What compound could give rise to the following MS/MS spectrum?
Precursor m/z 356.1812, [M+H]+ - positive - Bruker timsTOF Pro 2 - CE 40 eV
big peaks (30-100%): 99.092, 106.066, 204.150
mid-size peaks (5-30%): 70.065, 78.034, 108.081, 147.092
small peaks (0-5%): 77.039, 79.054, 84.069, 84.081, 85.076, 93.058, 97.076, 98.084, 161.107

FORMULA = C15H20F3N7
SMILES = C1CN(Cc2nnnn2CC(F)(F)F)CCN1C(C)c1cccnc1
